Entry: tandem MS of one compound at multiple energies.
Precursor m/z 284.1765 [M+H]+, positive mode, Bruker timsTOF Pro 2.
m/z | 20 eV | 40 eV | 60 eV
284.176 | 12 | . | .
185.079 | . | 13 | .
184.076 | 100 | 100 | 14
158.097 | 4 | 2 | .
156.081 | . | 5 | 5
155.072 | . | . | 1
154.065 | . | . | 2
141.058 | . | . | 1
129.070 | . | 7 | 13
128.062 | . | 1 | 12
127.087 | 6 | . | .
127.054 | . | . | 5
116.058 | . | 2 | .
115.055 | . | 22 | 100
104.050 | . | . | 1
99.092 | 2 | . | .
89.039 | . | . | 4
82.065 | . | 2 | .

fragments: 184.076 C12H10NO+
formula: C17H21N3O
smiles: Cn1c(C(=O)N2CCCC(N)C2)ccc1-c1ccccc1
